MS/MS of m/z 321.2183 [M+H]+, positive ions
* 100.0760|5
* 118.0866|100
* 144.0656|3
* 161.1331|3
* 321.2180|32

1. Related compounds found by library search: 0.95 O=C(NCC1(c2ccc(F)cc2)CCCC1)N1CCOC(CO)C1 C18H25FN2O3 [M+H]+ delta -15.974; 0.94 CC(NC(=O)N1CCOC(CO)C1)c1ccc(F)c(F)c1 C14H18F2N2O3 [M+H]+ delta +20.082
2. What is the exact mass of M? 320.2100
3. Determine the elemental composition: C18H28N2O3
4. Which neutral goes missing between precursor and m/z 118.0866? C13H17NO
5. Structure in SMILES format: CCC(C)(C)c1ccc(CNC(=O)N2CC(O)CC2CO)cc1
6. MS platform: Bruker timsTOF Pro 2
7. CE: 20 eV
8. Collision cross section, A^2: 189.2
